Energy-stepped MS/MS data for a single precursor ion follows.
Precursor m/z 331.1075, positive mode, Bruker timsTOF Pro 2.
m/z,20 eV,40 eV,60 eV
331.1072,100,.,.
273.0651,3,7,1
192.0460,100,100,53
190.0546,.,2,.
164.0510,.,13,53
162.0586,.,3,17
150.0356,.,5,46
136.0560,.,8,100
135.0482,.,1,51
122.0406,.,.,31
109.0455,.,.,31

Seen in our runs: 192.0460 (C10H7FNO2+) tops the low-energy scan, 136.0560 (C8H7FN+) tops the high-energy scan.
Adduct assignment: [M+H]+. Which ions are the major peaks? 192.0460 C10H7FNO2+; 164.0510 C9H7FNO+; 162.0586 C9H7FN2+; 136.0560 C8H7FN+; 135.0482 C8H6FN+; 122.0406 C7H5FN+. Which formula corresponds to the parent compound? C15H14F4N2O2. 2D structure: C=CCN(CC(F)(F)F)C(=O)c1cc2c(cc1F)NC(=O)CC2.
